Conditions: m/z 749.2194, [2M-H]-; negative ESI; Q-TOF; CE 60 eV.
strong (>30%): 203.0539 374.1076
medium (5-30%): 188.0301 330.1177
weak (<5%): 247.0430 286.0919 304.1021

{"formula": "C19H21NO5S", "groups": "carboxylic acid, amide, methoxy, benzene ring, morpholine, thiophene", "smiles": "COc1ccc(-c2cc(C(=O)N3CC(C)OC(C(=O)O)C3)sc2C)cc1"}
